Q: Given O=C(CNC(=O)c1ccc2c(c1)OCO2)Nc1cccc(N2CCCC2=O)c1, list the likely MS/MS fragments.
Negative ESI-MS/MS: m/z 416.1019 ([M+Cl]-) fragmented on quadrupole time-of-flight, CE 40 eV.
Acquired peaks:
over 30%: 175.087, 204.030, 380.125
5 to 30%: 120.021, 121.031, 175.028
up to 5%: 93.037, 148.042, 160.038, 203.024
